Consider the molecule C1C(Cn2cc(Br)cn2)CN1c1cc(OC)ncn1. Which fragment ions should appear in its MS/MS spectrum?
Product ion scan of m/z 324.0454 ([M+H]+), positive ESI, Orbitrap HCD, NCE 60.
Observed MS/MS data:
44.049:12 <C2H6N+>
67.054:14
119.060:21 <C7H7N2+>
137.071:100 <C7H9N2O+>
138.066:87 <C6H8N3O+>
158.955:22 <C4H4BrN2+>
178.097:38 <C9H12N3O+>
198.986:16 <C7H8BrN2+>
